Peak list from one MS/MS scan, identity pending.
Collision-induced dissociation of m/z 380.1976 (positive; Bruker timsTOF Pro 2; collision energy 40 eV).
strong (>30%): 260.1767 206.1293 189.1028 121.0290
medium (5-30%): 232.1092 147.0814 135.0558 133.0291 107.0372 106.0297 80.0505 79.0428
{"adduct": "[M+H]+", "formula": "C22H25N3O3", "smiles": "O=C(NC1CCN(C(=O)c2ccncc2)CC1)c1ccccc1OCC1CC1"}
